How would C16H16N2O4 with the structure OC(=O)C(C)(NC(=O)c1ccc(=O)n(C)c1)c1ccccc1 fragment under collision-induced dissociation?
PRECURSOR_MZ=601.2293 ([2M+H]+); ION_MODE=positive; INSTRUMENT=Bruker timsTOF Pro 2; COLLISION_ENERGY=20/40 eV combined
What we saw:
301.1195; 1000 C16H17N2O4+ / 136.0397; 120 C7H6NO2+ / 153.0648; 51 C7H9N2O2+ / 120.0793; 51 C8H10N+
